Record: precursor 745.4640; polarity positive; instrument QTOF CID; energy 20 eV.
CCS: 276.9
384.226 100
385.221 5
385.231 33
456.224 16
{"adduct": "[2M+Na]+", "neutral_mass": "361.2365", "formula": "C20H31N3O3"}
